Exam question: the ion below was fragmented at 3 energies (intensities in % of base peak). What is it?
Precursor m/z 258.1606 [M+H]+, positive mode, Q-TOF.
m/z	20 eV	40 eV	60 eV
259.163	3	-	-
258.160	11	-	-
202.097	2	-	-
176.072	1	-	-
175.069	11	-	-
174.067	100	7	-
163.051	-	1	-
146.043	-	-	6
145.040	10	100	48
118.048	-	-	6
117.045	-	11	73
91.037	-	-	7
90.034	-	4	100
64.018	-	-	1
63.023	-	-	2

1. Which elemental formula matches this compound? C15H19N3O
2. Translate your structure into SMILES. CC1(C)CN(C(=O)c2nc3ccccc3[nH]2)C1(C)C
